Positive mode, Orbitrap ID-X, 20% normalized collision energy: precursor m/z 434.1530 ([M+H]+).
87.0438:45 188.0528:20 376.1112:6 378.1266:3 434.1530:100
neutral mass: 433.1460
candidate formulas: C23H25ClFNO4 (+0.3 ppm), C24H23N3O3S (-0.7 ppm), C19H23F4N3O2S (+2.3 ppm), C17H34ClFNO2PS2 (+3.7 ppm), C14H24FN9O2S2 (-4.9 ppm); 100 CHNOPSFCl formulas within 5 ppm
formula: C24H23N3O3S
fragments: 378.1266 C21H20N3O2S+; 376.1112 C21H18N3O2S+; 188.0528 C11H10NS+; 87.0438 C4H7O2+
smiles: Cc1ccc(-c2csc(Cn3nc(CC4OCCCO4)c4ccccc4c3=O)n2)cc1
name: PHT-7.3
